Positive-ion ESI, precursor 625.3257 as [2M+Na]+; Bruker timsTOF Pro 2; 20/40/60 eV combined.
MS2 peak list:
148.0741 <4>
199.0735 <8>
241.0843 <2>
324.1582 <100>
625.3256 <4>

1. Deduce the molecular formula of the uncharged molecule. C18H23NO3
2. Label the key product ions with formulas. 324.1582 C18H23NNaO3+, 148.0741 C7H11NNaO+
3. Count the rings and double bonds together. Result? 8
4. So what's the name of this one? 2-{1-[2-(2,3-dihydro-1H-inden-5-yl)acetyl]piperidin-2-yl}acetic acid
5. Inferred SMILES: C1(CC(=O)O)CCCCN1C(=O)Cc1ccc2c(c1)CCC2
